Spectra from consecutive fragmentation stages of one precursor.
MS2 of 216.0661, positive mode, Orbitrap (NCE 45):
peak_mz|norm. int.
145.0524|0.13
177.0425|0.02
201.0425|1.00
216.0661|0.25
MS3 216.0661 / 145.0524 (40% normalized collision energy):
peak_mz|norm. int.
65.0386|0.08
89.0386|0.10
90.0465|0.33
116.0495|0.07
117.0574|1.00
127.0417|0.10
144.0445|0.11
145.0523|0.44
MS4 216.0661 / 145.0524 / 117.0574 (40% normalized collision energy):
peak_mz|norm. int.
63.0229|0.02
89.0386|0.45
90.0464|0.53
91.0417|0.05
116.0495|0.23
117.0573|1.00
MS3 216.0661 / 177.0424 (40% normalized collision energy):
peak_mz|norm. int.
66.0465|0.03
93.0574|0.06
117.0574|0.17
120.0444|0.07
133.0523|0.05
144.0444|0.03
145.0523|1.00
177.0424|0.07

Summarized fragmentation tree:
C12H10NO3+, minus C3H3 gives C9H7NO3+
Determine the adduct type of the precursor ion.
[M+H]+
Based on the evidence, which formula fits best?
C12H9NO3
Q: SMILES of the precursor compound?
COc1c2ccoc2nc2c(O)cccc12
Any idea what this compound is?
Robustine
From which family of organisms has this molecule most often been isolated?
Rutaceae
